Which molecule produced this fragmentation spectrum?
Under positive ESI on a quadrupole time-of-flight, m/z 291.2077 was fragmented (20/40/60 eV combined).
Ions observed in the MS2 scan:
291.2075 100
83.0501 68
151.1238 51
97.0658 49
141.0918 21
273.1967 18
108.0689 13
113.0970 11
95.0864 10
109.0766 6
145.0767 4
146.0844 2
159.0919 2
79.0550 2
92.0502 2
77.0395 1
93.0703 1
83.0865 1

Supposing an [M+H]+ ion, M works out to 291.2077 - 1.0073 = 290.2004 Da.
Entry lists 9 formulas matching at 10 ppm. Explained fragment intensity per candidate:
C14H27FN2O3 -0.5 ppm, 61%
C15H31O3P -2.3 ppm, 61%
C17H26N2O2 +3.4 ppm, 99%
C14H30N2O2S -8.2 ppm, 61%
C10H23FN8O +8.7 ppm, 88%
Anyone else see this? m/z 141.0918 fits C8H13O2+ from C17H26N2O2 but nothing from C10H23FN8O.
The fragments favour C17H26N2O2 (+3.4 ppm; RDBE 6).
Key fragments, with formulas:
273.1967 C17H25N2O+, loss of water (H2O)
151.1238 C9H15N2+, loss of C8H12O2
141.0918 C8H13O2+, loss of C9H14N2
113.0970 C7H13O+, loss of C10H14N2O
109.0766 C6H9N2+, loss of C11H18O2
108.0689 C6H8N2+, loss of C11H19O2
97.0658 C6H9O+, loss of C11H18N2O
95.0864 C7H11+, loss of C10H16N2O2
83.0501 C5H7O+, loss of C12H20N2O
Fragment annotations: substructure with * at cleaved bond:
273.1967 *CCC(CC*)C(C)C(=O)Nc1ccccc1NCCC
151.1238 *Nc1ccccc1NCCC
141.0918 *C(=O)C(C)C1CCOCC1
113.0970 *C(C)C1CCOCC1
Spectrum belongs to 2-(oxan-4-yl)-N-[2-(propylamino)phenyl]propanamide (C17H26N2O2); structure given as CCCNc1ccccc1NC(=O)C(C)C1CCOCC1.
